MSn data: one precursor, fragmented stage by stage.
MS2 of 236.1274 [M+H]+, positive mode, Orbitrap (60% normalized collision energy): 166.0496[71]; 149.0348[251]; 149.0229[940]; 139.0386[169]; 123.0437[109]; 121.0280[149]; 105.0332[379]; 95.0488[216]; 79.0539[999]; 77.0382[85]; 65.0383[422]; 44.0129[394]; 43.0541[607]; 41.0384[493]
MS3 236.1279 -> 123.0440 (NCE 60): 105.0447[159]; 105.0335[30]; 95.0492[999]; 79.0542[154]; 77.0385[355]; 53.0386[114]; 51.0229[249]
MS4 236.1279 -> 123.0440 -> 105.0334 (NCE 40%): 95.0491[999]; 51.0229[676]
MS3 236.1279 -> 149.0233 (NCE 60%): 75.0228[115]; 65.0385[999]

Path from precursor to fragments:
C13H18NO3+ -(C6H11NO)-> C7H7O2+ -(H2O)-> C7H5O+
C13H18NO3+ -(C5H13N)-> C8H5O3+
Question: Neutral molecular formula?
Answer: C13H17NO3
Question: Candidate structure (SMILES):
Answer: CC(C)(C)CNC(=O)c1ccc(C(=O)O)cc1
